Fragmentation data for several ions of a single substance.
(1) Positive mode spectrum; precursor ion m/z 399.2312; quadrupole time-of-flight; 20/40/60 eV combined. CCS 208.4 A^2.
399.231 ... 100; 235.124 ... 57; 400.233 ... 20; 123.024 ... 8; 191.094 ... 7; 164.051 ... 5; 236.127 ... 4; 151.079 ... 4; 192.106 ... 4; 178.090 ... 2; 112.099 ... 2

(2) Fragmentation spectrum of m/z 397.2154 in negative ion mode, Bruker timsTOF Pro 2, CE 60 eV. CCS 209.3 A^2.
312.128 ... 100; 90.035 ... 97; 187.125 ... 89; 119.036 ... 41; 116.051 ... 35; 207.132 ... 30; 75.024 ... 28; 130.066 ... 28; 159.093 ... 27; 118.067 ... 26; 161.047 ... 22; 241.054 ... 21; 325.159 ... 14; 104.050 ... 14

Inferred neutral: 398.2239 from 399.2312 as [M+H]+, 398.2227 from 397.2154 as [M-H]-
formula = C21H27FN6O
fragments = from the [M-H]- precursor, 312.128 C16H15FN5O-; 187.125 C12H15N2-; 119.036 C5H3N4-; 116.051 C8H6N-; 90.035 C6H4N-
smiles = CCN1CCN(c2ccc(C(=O)Nc3cncnc3N3CCCC3)cc2F)CC1
name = 4-(4-ethylpiperazin-1-yl)-3-fluoro-N-[4-(pyrrolidin-1-yl)pyrimidin-5-yl]benzamide
